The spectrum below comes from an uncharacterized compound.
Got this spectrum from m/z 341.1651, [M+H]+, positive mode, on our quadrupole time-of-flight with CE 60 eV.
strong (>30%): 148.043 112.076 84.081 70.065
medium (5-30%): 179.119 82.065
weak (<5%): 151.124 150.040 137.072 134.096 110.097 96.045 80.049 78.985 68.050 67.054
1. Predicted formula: C15H24N4O3S
2. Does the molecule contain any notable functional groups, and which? amide; sulfonamide; pyrrolidine; pyrazole
3. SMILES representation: Cc1cnn(CC2CCCN2C(=O)C2CCCN2S(C)(=O)=O)c1
